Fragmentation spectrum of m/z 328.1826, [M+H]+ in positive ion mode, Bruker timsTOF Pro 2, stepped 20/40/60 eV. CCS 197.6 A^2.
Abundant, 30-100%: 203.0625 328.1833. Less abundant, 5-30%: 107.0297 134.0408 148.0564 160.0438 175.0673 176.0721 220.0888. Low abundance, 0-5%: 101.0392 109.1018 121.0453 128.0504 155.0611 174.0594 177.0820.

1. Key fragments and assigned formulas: 203.0625 C11H8FN2O+, 175.0673 C10H8FN2+, 134.0408 C8H5FN+
2. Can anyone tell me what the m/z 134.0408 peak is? C8H5FN+
3. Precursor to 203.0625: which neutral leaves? C8H15N
4. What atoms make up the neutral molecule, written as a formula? C19H22FN3O
5. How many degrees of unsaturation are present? 10
6. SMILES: Cn1cc(-c2ccc(F)c(C(=O)NC3CC3C3CCCC3)c2)cn1
